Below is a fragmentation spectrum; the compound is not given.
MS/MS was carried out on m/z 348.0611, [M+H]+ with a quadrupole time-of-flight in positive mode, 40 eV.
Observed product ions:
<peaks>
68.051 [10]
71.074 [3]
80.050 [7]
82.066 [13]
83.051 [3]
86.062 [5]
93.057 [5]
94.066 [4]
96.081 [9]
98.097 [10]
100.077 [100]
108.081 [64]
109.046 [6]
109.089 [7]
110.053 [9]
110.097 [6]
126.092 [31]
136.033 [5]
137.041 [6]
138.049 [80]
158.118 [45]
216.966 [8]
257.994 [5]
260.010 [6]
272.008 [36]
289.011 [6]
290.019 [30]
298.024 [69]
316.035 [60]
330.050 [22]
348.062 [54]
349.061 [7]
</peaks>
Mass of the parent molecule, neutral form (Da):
347.0532
Interpret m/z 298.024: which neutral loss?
CH6O2
Formula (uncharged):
C14H19BrFNO3
2D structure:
COC1CC(CO)N(CCOc2cc(F)cc(Br)c2)C1
